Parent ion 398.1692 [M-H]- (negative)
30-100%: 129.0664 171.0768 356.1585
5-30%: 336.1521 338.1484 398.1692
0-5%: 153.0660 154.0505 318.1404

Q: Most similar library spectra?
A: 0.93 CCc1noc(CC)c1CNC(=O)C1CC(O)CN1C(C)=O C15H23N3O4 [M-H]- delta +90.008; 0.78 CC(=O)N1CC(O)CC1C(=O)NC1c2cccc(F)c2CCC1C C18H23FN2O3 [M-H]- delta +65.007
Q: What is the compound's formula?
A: C19H24F3N3O3
Q: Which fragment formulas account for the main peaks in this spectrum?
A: 356.1585 C17H21F3N3O2-, 338.1484 C17H19F3N3O-, 336.1521 C17H20F2N3O2-, 171.0768 C7H11N2O3-, 129.0664 C5H9N2O2-
Q: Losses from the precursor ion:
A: C2H2O (ketene) to 356.1585
Q: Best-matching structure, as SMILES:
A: CC(=O)N1CC(O)CC1C(=O)NC1CN(CC(F)(F)F)CC1c1ccccc1
Q: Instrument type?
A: Orbitrap ID-X
Q: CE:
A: NCE 30
